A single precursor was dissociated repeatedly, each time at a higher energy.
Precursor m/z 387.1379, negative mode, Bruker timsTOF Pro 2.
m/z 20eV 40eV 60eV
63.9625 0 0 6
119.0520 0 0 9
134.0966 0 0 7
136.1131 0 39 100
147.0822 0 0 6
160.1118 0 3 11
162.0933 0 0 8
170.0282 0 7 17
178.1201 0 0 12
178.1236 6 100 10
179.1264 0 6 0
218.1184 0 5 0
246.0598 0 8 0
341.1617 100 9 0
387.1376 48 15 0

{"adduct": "[M-H]-", "fragments": "178.1236 C11H16NO-; 170.0282 C7H8NO2S-; 160.1118 C11H14N-", "formula": "C20H24N2O4S", "smiles": "CC1CN(C(=O)c2cccc(S(=O)(=O)NCc3ccccc3)c2)CC(C)O1", "name": "N-benzyl-3-(2,6-dimethylmorpholine-4-carbonyl)benzene-1-sulfonamide"}
